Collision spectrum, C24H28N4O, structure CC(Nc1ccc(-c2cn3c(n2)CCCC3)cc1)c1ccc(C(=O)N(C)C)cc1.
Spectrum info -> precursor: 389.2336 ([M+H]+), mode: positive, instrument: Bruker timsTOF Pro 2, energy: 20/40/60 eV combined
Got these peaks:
Tall (over 30%):
389.235 [C24H29N4O+] 213.127
Medium (5 to 30%):
212.119 [C13H14N3+] 186.116 [C12H14N2+] 316.182 [C21H22N3+]
Short (up to 5%):
344.177 [C22H22N3O+]
